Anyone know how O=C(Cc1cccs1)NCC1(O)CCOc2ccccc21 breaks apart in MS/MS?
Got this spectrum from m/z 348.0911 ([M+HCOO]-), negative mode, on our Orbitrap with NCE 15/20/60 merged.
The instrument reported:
302.085:100 274.054:4 204.066:3 178.086:4 150.055:28 149.060:4 147.044:5 93.034:4 44.998:42 41.998:5
